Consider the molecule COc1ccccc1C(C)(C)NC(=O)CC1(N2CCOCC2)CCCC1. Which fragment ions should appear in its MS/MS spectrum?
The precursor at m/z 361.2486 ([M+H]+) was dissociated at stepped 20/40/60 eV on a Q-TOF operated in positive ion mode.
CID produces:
High: 154.1233 [C9H16NO+]. Mid: 91.0549 [C7H7+] 121.0653 [C8H9O+] 149.0965 [C10H13O+] 361.2492 [C21H33N2O3+]. Low: 88.0764 [C4H10NO+] 126.0920 [C7H12NO+] 213.1605 [C11H21N2O2+].
